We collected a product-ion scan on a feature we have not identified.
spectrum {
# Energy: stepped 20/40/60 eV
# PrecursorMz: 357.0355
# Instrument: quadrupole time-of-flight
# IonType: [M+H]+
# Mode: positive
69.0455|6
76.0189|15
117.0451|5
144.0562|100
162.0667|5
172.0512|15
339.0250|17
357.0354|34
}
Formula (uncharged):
C16H13BrN4O
Which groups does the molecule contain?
amide; benzene ring; pyridine; pyrazole; aryl bromide
Tentative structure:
Cc1ccc(NC(=O)c2cc(-n3cccn3)ccn2)c(Br)c1
